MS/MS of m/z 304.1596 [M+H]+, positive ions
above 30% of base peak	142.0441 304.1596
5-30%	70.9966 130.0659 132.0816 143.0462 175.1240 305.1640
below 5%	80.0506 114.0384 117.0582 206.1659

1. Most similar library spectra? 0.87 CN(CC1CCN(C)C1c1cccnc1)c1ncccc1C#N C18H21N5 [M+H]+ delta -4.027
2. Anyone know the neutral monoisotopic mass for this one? 303.1518
3. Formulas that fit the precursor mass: C9H20F3N5O3 (+1.6 ppm), C15H21N5S (+1.8 ppm), C14H25NO4S (+6.2 ppm); 20 CHNOPSFCl formulas within 10 ppm
4. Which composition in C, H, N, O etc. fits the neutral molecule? C15H21N5S
5. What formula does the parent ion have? C15H22N5S+
6. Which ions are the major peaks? 175.1240 C11H15N2+, 142.0441 C5H8N3S+, 132.0816 C9H10N+, 130.0659 C9H8N+, 117.0582 C8H7N+
7. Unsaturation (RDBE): 8
8. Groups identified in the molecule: tertiary amine; pyridine; pyrrolidine
9. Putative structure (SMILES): CN(Cc1csnn1)CC1CCN(C)C1c1cccnc1
10. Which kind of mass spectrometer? Bruker timsTOF Pro 2
11. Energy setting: stepped 20/40/60 eV
12. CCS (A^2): 168.0
